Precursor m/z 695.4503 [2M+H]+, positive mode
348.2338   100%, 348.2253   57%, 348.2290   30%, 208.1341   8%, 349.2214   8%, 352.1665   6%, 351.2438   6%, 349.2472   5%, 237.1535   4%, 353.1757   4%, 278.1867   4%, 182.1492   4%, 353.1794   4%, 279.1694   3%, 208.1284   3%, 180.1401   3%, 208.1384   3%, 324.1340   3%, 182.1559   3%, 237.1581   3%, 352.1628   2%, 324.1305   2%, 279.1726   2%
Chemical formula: C19H29N3O3
Note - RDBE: 7
Which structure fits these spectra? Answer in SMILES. CCCc1ncc(CNC(=O)N2CC3(CCOCC3)C3CCCC32)o1
MS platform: Bruker timsTOF Pro 2
Energy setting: 40 eV
Collision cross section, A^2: 272.5
